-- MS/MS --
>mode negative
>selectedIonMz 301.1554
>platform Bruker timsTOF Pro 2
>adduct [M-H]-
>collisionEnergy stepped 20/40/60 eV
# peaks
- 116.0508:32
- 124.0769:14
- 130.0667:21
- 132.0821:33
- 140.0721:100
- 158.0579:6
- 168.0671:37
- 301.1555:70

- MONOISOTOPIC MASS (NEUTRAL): 302.1630
- Assign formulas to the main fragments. 168.0671 C8H10NO3-, 140.0721 C7H10NO2-, 132.0821 C9H10N-, 130.0667 C9H8N-, 124.0769 C7H10NO-, 116.0508 C8H6N-
- Write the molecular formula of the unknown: C17H22N2O3
- Groups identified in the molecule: carboxylic acid, amide, tertiary amine, benzene ring, piperidine
- SMILES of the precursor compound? CC1Cc2ccccc2N1C(=O)CN1CCCC(C(=O)O)C1
- Library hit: 1-[2-(2-methyl-2,3-dihydro-1H-indol-1-yl)-2-oxoethyl]piperidine-3-carboxylic acid
